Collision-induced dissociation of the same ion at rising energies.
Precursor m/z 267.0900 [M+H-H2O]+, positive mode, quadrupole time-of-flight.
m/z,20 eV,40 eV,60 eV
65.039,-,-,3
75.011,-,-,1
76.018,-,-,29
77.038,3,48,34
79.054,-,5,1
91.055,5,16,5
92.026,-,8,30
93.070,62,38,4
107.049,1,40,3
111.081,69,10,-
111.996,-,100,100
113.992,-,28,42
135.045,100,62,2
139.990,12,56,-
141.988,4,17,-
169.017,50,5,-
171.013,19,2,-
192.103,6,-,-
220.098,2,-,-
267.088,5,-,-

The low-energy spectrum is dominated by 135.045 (C8H7O2+), the high-energy spectrum by 111.996 (C5H3ClN+).
Fragments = 169.017 C7H6ClN2O+; 139.990 C6H3ClNO+; 135.045 C8H7O2+; 111.996 C5H3ClN+; 111.081 C7H11O+; 107.049 C7H7O+; 93.070 C7H9+; 91.055 C7H7+
Formula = C13H17ClN2O3
Smiles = n1cc(Cl)ccc1C(=O)NCC(CC(C)C)C(=O)O
